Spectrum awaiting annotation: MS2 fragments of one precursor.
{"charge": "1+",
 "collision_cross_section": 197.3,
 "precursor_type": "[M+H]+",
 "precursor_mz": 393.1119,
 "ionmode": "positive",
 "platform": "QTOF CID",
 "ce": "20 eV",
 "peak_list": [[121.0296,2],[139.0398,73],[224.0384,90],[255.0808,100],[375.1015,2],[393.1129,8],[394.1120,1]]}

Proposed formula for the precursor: C18H21N2O6S+. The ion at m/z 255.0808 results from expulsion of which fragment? C7H6O3. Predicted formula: C18H20N2O6S. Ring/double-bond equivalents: 10. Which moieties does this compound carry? carboxylic acid; amide; aniline nitrogen; sulfonamide; benzene ring; furan. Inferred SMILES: Cc1oc(CN(C)C(=O)c2ccc(N3CCCS3(=O)=O)cc2)cc1C(=O)O.
